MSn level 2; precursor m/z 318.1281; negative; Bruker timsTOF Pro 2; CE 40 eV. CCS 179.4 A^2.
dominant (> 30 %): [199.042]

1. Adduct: [M-H]-
2. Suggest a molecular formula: C16H21N3O2S
3. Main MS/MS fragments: 199.042 C7H9N3O2S-
4. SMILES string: O=c1[nH]nc(SCCCc2ccccc2)n1CC1CCCO1
